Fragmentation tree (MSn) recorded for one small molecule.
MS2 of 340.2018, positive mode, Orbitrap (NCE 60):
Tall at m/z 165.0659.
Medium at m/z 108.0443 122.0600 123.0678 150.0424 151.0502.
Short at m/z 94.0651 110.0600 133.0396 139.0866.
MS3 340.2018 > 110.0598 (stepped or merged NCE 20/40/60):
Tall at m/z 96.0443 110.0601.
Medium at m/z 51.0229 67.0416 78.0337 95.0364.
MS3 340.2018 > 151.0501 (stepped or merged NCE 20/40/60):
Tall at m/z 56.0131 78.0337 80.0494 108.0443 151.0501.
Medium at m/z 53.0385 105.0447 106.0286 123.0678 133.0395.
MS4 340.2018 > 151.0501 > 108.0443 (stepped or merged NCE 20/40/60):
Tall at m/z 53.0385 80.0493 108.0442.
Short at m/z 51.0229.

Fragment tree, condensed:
C20H26N3O2+ -(C14H18N2O)-> C6H8NO+
C20H26N3O2+ -(C13H19N)-> C7H7N2O2+ -(CHNO)-> C6H6NO+
Adduct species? [M+H]+
Elemental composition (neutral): C20H25N3O2
Structure, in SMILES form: COc1ccc(CNC(=O)NC2CCC(c3ccccc3)CC2)cn1
